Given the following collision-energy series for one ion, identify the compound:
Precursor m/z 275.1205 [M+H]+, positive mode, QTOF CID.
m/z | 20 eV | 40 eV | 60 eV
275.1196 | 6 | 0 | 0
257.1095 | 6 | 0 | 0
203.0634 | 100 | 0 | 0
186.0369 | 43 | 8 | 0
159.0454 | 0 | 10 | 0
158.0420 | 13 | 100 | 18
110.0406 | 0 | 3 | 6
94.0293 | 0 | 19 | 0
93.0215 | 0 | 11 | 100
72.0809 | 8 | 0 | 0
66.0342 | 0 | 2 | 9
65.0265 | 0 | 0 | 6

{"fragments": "203.0634 C8H9F2N2O2+; 186.0369 C8H6F2NO2+; 158.0420 C7H6F2NO+; 94.0293 C5H4NO+", "formula": "C12H16F2N2O3", "smiles": "CC(C)(CO)NC(=O)c1cccc(OCC(F)F)n1"}
